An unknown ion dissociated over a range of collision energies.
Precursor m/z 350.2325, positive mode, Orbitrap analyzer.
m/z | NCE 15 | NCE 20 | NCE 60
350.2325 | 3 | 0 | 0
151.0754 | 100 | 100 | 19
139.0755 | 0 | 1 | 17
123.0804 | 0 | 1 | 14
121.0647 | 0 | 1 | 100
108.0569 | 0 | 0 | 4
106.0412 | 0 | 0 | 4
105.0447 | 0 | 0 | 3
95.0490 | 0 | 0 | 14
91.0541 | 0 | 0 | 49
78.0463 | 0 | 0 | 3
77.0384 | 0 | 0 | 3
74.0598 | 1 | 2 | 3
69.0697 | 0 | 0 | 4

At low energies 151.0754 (C9H11O2+) dominates the spectrum; 121.0647 (C8H9O+) does so at high energies.
ADDUCT	[M+H]+
FORMULA	C20H31NO4
SMILES	COc1ccc(OC)c(CN(CCO)C(=O)CC2CCCCCC2)c1
